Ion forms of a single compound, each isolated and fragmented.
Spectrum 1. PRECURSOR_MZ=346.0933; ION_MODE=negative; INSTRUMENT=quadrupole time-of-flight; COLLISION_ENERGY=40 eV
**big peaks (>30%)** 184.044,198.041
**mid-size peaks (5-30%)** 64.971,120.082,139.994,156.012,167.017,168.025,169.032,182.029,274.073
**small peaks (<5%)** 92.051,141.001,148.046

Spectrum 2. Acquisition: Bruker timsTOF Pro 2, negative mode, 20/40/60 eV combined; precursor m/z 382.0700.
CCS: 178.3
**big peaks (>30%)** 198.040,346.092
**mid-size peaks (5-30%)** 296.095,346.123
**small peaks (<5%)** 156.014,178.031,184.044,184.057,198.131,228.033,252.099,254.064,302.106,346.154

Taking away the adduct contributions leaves 347.1006 from 346.0933 as [M-H]-, 347.1006 from 382.0700 as [M+Cl]-.
Question: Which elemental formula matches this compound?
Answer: C15H19F2NO4S
Question: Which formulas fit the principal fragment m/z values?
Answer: from the [M-H]- precursor, 198.041 C6H10F2NO2S-, 184.044 C8H10NO2S-, 167.017 C8H7O2S-, 156.012 C6H6NO2S-, 139.994 C6H4O2S-
Question: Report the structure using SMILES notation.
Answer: CC1(C)C(CNS(=O)(=O)c2ccc(CCC(=O)O)cc2)C1(F)F
